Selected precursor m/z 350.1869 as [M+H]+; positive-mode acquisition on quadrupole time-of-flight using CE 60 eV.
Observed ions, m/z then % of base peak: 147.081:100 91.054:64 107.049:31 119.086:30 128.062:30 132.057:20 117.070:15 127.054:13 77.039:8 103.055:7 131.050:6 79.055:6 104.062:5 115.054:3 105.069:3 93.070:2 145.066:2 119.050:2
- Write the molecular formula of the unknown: C21H23N3O2
- Connectivity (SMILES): CCN(CCc1ccc2c(c1)CCO2)Cc1nc2ccccc2c(=O)[nH]1
